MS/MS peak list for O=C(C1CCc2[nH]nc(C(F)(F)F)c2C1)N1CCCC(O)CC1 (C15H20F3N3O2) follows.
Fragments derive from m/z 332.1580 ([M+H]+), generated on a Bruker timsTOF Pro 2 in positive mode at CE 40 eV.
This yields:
96.082 (0.08) [C6H10N+] 98.097 (0.33) [C6H12N+] 116.108 (0.18) [C6H14NO+] 120.068 (0.03) [C7H8N2+] 169.058 (0.44) 189.064 (1.00) [C8H8F3N2+]
